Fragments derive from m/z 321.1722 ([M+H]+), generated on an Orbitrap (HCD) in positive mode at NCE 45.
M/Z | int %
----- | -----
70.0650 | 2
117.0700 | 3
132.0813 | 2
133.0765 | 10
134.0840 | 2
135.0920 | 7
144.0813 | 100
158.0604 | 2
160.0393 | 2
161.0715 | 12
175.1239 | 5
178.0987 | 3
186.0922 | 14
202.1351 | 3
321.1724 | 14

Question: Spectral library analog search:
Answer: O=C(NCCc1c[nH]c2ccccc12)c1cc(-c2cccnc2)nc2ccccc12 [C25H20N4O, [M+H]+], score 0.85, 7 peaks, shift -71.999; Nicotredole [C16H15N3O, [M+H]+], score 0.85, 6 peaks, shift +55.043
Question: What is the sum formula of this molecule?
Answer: C19H20N4O
Question: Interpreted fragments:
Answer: 161.0715 C9H9N2O+, 144.0813 C10H10N+, 135.0920 C8H11N2+, 133.0765 C8H9N2+
Question: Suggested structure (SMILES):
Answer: O=C(NCCc1c[nH]c2ccccc12)c1ncnc2c1CCCC2
Question: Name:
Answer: N-[2-(1H-Indol-3-yl)ethyl]-5,6,7,8-tetrahydroquinazoline-4-carboxamide
